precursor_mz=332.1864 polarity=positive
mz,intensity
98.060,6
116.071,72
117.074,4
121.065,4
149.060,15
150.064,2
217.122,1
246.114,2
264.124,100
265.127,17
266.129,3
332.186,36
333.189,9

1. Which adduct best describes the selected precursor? [M+H]+
2. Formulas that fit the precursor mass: C14H28F3NO2S (-0.5 ppm), C16H26FNO5 (-1.1 ppm), C19H25NO4 (+2.3 ppm), C13H26N5O3P (+5.4 ppm), C14H23F2N5O2 (-8.6 ppm); 26 CHNOPSFCl formulas within 10 ppm
3. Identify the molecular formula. C19H25NO4
4. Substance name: 1-{3-[3-(cyclopentyloxy)phenyl]propanoyl}pyrrolidine-3-carboxylic acid
5. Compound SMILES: C(=O)(CCc1cccc(OC2CCCC2)c1)N1CCC(C(=O)O)C1
6. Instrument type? Bruker timsTOF Pro 2
7. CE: 20 eV
8. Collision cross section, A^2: 186.0
